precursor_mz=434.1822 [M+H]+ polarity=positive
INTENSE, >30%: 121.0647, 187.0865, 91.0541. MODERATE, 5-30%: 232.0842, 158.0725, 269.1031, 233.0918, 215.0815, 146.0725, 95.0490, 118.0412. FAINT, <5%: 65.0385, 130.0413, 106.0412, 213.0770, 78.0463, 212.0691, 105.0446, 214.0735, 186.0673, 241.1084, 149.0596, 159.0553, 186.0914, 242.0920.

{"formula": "C23H23N5O4", "fragments": "269.1031 C14H13N4O2+, 121.0647 C8H9O+, 118.0412 C8H6O+, 95.0490 C6H7O+, 91.0541 C7H7+", "smiles": "CCOc1ccc(-c2cc3c(=O)n(CC(=O)NCc4cccc(OC)c4)ncn3n2)cc1", "instrument": "Orbitrap ID-X", "collision_energy": "NCE 60%"}
